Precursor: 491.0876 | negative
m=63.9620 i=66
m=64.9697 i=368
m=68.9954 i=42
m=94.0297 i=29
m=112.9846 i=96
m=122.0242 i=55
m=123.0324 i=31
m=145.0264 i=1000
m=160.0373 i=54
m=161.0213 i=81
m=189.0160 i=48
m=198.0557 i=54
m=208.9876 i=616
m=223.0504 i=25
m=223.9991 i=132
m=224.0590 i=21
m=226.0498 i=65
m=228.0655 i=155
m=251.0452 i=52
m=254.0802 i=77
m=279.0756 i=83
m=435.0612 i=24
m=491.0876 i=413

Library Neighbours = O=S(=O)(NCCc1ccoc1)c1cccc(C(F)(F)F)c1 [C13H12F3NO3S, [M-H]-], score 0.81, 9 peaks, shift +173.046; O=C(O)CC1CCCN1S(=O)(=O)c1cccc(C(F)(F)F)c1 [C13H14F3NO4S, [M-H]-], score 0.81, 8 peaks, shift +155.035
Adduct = [M-H]-
Candidate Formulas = C23H16F4N2O6 (+0.9 ppm), C21H18F6N2O3S (+1.3 ppm), C23H19F3N2O5S (-3.7 ppm); 269 CHNOPSFCl formulas within 5 ppm
Formula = C23H19F3N2O5S
Groups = amide, sulfonamide, benzene ring, trifluoromethyl
Smiles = O=C(Nc1ccc2c(c1)OCCO2)c1ccc(CNS(=O)(=O)c2cccc(C(F)(F)F)c2)cc1
Instrument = Orbitrap ID-X
Collision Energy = NCE 20/45/60 merged
